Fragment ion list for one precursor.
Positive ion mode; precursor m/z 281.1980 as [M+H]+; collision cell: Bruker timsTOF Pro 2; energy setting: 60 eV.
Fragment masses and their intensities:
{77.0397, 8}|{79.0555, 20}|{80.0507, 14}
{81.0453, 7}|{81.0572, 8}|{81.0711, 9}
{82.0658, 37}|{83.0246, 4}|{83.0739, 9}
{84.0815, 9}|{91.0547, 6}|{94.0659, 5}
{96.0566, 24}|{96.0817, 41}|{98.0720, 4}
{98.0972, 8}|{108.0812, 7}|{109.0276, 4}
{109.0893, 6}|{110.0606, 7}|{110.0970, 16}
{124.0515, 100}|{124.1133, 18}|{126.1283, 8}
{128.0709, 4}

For [M+H]+ the neutral molecule weighs 281.1980 - 1.0073 = 280.1907.
Candidates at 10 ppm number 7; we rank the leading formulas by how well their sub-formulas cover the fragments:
C14H24N4O2 +2.8 ppm, 95%
C9H25ClN8 +5.9 ppm, 36%
C11H25FN4O3 -1.2 ppm, 23%
C12H29N2O3P -3.1 ppm, 16%
Scoring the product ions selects C14H24N4O2 (mass error +2.8 ppm, RDBE 5).
What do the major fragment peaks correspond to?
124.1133 C8H14N+, loss of C6H11N3O2
124.0515 C5H6N3O+, loss of C9H19NO
110.0970 C7H12N+, loss of C7H13N3O2
96.0817 C6H10N+, loss of C8H15N3O2
96.0566 C4H6N3+, loss of C10H19NO2
84.0815 C5H10N+, loss of C9H15N3O2
83.0739 C5H9N+, loss of C9H16N3O2
82.0658 C5H8N+, loss of C9H17N3O2
79.0555 C6H7+, loss of C8H18N4O2
Parts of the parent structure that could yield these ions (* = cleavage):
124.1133 *CC1(CCC)CCCN1*
124.0515 *C(=O)Nc1ccnn1C
110.0970 *N1CCCC1(*)CCC
96.0566 *Nc1ccnn1C
Pretty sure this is C1CCC(CCC)(COC)N1C(=O)Nc1ccnn1C - formula checks out as C14H24N4O2.
